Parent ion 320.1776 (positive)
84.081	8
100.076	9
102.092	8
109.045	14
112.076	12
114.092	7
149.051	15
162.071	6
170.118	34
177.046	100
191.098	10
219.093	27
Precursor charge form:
[M+H]+
Formulas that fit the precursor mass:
C17H22FN3O2 (+2.3 ppm), C11H24F3N3O4 (-4.9 ppm), C10H19F2N9O (+7.1 ppm); 23 CHNOPSFCl formulas within 10 ppm
Formula:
C17H22FN3O2
Fragment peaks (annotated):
219.093 C12H12FN2O+, 177.046 C9H6FN2O+, 149.051 C8H6FN2+
Which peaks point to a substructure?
109.045 = fluorobenzyl, 100.076 = methylene-morpholinium
Key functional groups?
tertiary amine, benzene ring, morpholine, aryl fluoride
Candidate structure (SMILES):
Cc1ccc(-c2noc(CCCN3CCOC(C)C3)n2)cc1F
Instrument:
Bruker timsTOF Pro 2
Which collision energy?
40 eV
CCS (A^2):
171.0
